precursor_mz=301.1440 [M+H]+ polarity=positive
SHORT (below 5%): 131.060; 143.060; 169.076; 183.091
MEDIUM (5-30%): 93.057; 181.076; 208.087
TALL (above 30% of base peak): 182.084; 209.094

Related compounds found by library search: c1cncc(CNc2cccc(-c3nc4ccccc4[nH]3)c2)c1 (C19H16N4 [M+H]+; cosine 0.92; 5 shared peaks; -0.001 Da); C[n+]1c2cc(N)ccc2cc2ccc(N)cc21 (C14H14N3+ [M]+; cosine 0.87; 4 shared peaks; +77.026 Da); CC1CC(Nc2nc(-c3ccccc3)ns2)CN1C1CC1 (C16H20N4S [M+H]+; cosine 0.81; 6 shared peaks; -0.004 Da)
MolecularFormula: C19H16N4
Propose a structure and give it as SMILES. c1cncc(CNc2ccc(-c3cn4ccccc4n3)cc2)c1
Instrument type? Orbitrap ID-X
Energy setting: NCE 60%
